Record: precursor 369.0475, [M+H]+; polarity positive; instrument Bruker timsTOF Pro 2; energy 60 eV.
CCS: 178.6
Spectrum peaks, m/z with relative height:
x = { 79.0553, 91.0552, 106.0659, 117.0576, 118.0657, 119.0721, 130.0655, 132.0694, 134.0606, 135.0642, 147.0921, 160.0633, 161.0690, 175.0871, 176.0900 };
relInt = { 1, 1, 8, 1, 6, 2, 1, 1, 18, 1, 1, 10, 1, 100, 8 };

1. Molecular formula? C16H14ClFN2O3S
2. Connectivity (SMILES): CN1CCc2c(NS(=O)(=O)c3cc(F)ccc3Cl)cccc2C1=O
